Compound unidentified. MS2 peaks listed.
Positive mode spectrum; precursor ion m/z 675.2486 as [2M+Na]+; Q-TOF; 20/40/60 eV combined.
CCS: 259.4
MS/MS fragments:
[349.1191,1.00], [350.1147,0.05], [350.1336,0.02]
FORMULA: C16H15FN6O
SMILES: CC(C)n1nnnc1-c1ccc(NC(=O)c2cccnc2)cc1F
